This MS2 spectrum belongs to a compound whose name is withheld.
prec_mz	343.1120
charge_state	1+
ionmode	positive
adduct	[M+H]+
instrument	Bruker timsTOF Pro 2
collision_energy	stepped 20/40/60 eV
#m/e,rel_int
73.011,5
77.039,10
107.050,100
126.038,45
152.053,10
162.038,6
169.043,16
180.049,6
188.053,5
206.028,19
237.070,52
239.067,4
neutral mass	342.1038
precursor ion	C18H19N2O3S+
fragments	237.070 C11H13N2O2S+; 206.028 C10H8NO2S+; 107.050 C7H7O+
diagnostic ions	107.050 = hydroxybenzyl, 77.039 = phenyl
formula	C18H18N2O3S
rdbe	11
groups	amide; lactam; phenol; thioether; benzene ring
smiles	CC1Sc2ccc(C(=O)N(C)Cc3ccc(O)cc3)cc2NC1=O
